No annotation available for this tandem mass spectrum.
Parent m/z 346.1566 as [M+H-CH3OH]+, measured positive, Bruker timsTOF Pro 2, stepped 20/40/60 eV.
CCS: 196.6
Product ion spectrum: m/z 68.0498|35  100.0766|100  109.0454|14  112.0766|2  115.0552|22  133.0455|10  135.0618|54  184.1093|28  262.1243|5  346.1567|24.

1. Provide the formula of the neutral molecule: C22H23N3O3
2. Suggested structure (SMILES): COc1ccc2nc(O)c(C(=O)N3CCN(Cc4ccccc4)CC3)cc2c1
